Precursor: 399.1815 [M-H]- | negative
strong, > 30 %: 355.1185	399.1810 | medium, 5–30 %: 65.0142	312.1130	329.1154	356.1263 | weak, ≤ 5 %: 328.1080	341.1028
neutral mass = 400.1899
formula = C24H24N4O2
fragments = 356.1263 C21H16N4O2-, 355.1185 C21H15N4O2-, 312.1130 C20H14N3O-
groups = alcohol, nitrile, benzene ring, pyrazole
name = SHIN1
smiles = c1ccccc1-c1cc(CO)cc(C2(C(C)C)C(C#N)=C(N)Oc3n[nH]c(C)c32)c1
instrument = Orbitrap ID-X
collision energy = NCE 30%
